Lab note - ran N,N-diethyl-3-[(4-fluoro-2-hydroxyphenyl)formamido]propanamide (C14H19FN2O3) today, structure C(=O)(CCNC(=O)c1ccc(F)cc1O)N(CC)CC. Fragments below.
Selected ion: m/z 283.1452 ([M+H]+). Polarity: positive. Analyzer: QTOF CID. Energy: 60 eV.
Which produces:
big peaks (> 30 %):
139.020 83.029
mid-size peaks (5–30 %):
111.024 74.096
small peaks (≤ 5 %):
100.076 128.108 72.045
CCS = 165.2
